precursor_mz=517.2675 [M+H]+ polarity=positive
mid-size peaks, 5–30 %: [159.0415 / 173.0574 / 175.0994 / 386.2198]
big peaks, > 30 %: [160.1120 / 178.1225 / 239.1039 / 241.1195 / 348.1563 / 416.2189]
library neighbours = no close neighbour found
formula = C29H35F3N2O3
precursor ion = C29H36F3N2O3+
fragments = 239.1039 C14H14F3+, 178.1225 C11H16NO+, 160.1120 C11H14N+
rdbe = 12
class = Benzenoids > Benzene and substituted derivatives > Trifluoromethylbenzenes
groups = carboxylic acid, tertiary amine, benzene ring, trifluoromethyl
smiles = CCc1cc(C(C)=NOCc2ccc(C3CCCCC3)c(C(F)(F)F)c2)ccc1CN1CC(C(=O)O)C1
name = Siponimod
instrument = Orbitrap ID-X
collision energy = 30% (normalized)
